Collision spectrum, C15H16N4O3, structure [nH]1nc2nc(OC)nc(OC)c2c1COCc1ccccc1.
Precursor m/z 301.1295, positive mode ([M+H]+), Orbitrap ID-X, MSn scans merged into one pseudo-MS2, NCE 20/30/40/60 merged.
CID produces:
strong (>30%): 91.0540 [C7H7+] 165.0658 193.0719 [C8H9N4O2+] 301.1296 [C15H17N4O3+]
medium (5-30%): 53.0385 72.0442 80.0493 133.0395
